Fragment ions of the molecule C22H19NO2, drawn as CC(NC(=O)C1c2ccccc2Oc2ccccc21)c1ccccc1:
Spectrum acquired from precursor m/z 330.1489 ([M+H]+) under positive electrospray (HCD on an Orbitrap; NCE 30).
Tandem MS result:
mz,intensity,formula
105.069,73,C8H9+
181.064,100,C13H9O+
226.086,21,C14H12NO2+
